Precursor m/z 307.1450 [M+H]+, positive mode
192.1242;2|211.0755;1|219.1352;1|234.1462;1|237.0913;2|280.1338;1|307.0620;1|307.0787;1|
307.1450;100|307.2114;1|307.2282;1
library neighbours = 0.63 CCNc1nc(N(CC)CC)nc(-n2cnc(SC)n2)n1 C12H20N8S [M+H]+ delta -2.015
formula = C12H18N8S
smiles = CCNc1nc(N2CCCC2)nc(-n2cnc(SC)n2)n1
name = N-ETHYL-4-[3-(METHYLSULFANYL)-1H-1,2,4-TRIAZOL-1-YL]-6-(PYRROLIDIN-1-YL)-1,3,5-TRIAZIN-2-AMINE
instrument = Orbitrap ID-X
collision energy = NCE 20%
